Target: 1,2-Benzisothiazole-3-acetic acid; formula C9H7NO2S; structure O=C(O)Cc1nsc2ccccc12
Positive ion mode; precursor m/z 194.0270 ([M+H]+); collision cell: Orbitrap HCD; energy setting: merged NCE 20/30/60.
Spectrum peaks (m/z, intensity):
strong (>30%): 121.0103 148.0214
medium (5-30%): 166.0321 194.0272
weak (<5%): 95.0488
